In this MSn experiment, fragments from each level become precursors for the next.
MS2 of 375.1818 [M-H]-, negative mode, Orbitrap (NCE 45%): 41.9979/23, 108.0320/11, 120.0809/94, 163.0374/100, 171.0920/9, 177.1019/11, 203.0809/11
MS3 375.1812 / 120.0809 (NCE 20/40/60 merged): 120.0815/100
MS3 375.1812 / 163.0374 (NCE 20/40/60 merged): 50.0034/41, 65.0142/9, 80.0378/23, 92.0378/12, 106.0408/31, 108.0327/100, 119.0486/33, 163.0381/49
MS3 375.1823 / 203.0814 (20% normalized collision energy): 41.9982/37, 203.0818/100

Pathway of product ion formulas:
C22H23N4O2-, minus C15H18N gives C7H5N3O2-
C22H23N4O2-, minus C11H12N2 gives C11H11N2O2-
formula	C22H24N4O2
smiles	Cc1cccc(C)c1NC(=O)CNC(=O)c1cnn(Cc2ccccc2)c1C
